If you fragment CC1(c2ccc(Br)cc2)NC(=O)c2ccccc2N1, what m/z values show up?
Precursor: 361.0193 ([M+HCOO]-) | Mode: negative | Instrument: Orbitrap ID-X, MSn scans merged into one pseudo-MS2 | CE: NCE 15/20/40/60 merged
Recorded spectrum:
{"ions": [[40.019, 6, "C2H2N-"], [41.998, 7, "CNO-"], [44.998, 15], [65.998, 2, "C3NO-"], [78.919, 32, "Br-"], [141.046, 2, "C9H5N2-"], [159.056, 100, "C9H7N2O-"], [315.014, 37, "C15H12BrN2O-"]]}
